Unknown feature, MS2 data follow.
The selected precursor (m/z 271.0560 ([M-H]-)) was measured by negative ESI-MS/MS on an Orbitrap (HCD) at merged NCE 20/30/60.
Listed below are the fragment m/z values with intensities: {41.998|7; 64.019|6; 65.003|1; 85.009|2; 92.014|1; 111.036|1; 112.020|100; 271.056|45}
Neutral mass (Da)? 272.0631
Precursor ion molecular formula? C11H12FN2O3S-
Which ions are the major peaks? 64.019 C4H2N-, 41.998 CNO-
What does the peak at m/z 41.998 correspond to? CNO-
Which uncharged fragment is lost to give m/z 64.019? C7H10FNO3S
Which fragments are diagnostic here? 41.998 = cyanate
Give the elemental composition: C11H13FN2O3S
What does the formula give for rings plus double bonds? 6
functional_groups: amide; sulfonamide; pyridine; aryl fluoride
Candidate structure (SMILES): O=C(NS(=O)(=O)c1ccc(F)cn1)C1CCCC1
